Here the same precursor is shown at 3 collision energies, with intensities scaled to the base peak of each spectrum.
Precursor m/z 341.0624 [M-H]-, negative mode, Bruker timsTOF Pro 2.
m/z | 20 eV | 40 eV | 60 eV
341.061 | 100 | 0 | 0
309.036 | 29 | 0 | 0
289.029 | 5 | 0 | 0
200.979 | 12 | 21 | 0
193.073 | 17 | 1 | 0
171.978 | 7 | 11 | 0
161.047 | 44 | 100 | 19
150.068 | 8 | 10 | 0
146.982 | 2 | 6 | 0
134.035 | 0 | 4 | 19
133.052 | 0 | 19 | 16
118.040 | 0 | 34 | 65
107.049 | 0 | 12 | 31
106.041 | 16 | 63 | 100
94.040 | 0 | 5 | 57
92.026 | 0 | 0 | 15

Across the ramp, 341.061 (C14H12ClF2N4O2-) is the base peak at the low end and 106.041 (C5H4N3-) at the high end.
Which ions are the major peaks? 309.036 C13H8ClF2N4O-; 200.979 C8H2ClF2NO-; 193.073 C8H9N4O2-; 171.978 C7HClF2N-; 161.047 C7H5N4O-; 150.068 C7H8N3O-; 134.035 C6H4N3O-; 133.052 C6H5N4-
Which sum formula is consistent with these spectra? C14H13ClF2N4O2
Propose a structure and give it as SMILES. COC1CC(c2ncn[nH]2)N(C(=O)c2cc(F)c(F)cc2Cl)C1
